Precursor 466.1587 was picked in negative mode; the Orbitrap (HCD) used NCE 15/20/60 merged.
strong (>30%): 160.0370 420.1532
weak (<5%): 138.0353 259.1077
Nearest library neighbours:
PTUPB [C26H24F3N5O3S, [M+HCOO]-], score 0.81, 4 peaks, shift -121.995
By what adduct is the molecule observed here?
[M+HCOO]-
Uncharged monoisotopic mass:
421.1613
Give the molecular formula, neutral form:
C21H22F3N3O3
Exercise: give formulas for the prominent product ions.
420.1532 C21H21F3N3O3-
Output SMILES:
CCOc1ccc(N2CC(CNC(=O)Nc3ccc(C(F)(F)F)cc3)CC2=O)cc1
